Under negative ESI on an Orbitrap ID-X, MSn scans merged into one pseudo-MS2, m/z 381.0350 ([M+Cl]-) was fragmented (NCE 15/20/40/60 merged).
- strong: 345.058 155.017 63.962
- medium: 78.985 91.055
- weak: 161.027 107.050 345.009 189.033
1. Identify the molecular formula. C13H18N2O5S2
2. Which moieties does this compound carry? amide, sulfone, sulfonamide, benzene ring
3. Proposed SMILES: Cc1ccc(S(=O)(=O)NNC(=O)CC2CCS(=O)(=O)C2)cc1
